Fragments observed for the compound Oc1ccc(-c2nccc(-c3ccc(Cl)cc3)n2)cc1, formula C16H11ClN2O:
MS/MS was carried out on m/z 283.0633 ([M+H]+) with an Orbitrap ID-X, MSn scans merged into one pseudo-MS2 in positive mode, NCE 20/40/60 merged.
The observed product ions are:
strong (>30%): 75.023 [C6H3+] 102.046 137.015 283.063 [C16H12ClN2O+]
medium (5-30%): 50.015 76.031 [C6H4+] 129.045 171.055 [C10H7N2O+]
